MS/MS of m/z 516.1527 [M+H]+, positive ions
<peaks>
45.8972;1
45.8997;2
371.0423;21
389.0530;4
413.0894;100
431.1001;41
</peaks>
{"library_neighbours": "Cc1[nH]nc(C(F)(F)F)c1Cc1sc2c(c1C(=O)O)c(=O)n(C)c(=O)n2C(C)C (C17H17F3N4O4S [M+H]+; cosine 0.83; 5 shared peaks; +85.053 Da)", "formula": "C21H24F3N5O5S", "fragments": "413.0894 C17H16F3N4O3S+; 371.0423 C14H10F3N4O3S+", "smiles": "Cc1[nH]nc(C(F)(F)F)c1Cc1sc2c(c1C(=O)N1CC(C)(O)CO1)c(=O)n(C)c(=O)n2C(C)C", "instrument": "Orbitrap ID-X", "collision_energy": "NCE 30"}
